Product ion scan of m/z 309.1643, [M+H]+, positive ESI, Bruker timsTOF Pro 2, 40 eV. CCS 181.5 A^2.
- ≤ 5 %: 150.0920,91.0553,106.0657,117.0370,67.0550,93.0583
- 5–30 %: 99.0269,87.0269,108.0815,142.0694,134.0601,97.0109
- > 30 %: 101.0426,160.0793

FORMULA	C16H24N2O2S
SMILES	Cc1cccc(NC(=O)CC(C)NCC2(O)CCSC2)c1
